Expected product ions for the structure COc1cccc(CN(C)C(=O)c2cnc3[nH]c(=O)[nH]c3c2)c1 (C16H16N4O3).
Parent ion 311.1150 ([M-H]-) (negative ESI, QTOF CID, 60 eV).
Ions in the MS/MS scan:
118.0290 [0.022]
133.0283 [1.000]
146.0360 [0.140] "C7H4N3O-"
159.0310 [0.025] "C7H3N4O-"
187.0255 [0.048] "C8H3N4O2-"
188.0332 [0.021]
189.0420 [0.442] "C8H5N4O2-"
CCS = 175.9
